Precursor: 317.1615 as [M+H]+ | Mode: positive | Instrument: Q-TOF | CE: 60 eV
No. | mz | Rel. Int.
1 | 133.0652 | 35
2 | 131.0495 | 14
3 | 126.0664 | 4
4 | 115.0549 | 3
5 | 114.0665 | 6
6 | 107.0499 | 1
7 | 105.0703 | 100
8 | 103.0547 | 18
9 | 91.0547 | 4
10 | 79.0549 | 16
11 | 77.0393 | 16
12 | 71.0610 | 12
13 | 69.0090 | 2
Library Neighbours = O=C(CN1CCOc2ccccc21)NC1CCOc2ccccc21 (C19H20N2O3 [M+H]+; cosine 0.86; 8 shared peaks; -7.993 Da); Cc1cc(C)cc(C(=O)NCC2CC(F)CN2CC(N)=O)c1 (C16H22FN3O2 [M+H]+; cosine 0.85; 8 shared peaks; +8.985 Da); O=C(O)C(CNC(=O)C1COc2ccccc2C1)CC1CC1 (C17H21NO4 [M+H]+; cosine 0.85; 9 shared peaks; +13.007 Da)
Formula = C16H20N4O3
Fragments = 133.0652 C9H9O+, 105.0703 C8H9+, 103.0547 C8H7+, 79.0549 C6H7+, 77.0393 C6H5+
Diagnostic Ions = 91.0547 = benzyl/tropylium; 77.0393 = phenyl
Groups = amide, benzene ring
Smiles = CN(C)c1noc(CNC(=O)CC2CCOc3ccccc32)n1
